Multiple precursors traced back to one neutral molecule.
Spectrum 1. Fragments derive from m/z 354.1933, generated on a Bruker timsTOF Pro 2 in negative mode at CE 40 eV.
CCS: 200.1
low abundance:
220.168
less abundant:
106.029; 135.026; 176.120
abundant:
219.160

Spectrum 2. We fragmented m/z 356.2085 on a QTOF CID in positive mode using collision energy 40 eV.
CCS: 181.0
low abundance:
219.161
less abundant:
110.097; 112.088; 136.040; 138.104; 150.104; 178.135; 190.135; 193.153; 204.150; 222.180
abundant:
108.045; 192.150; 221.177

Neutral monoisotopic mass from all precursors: 355.2006 from 354.1933 as [M-H]-; 355.2012 from 356.2085 as [M+H]+.
Which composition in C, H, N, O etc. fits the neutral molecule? C19H25N5O2. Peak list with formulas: from the [M+H]+ precursor, 221.177 C12H21N4+; 192.150 C11H18N3+; 150.104 C8H12N3+; 112.088 C5H10N3+; 108.045 C6H6NO+. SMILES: CC(C)c1n[nH]c(C2CN(C(=O)Cc3ccc(=O)[nH]c3)CC2C2CC2)n1.
